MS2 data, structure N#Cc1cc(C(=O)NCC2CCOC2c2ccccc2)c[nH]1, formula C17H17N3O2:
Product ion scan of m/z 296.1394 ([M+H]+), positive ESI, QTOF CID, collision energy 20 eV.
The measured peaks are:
<115.0545, 3> <117.0704, 4> <119.0244, 100> <128.0629, 5> <131.0855, 3> <136.0506, 11> <143.0862, 38> <148.0511, 20> <161.0965, 12> <296.1404, 2>.
CCS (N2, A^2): 175.5
